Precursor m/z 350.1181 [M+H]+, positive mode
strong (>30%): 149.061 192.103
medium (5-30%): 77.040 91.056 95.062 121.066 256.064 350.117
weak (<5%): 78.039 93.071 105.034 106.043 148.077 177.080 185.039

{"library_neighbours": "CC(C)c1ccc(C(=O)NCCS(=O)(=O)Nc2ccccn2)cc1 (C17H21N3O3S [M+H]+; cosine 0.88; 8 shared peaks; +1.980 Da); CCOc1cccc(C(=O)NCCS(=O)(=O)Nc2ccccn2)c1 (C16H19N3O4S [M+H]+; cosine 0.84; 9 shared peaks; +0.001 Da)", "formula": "C16H19N3O4S", "fragments": "192.103 C11H14NO2+, 149.061 C9H9O2+, 121.066 C8H9O+, 95.062 C5H7N2+, 91.056 C7H7+", "groups": "amide, methoxy, sulfonamide, benzene ring, pyridine", "smiles": "COc1cc(C(=O)NCCS(=O)(=O)Nc2ccccn2)ccc1C", "instrument": "Bruker timsTOF Pro 2", "collision_energy": "stepped 20/40/60 eV"}
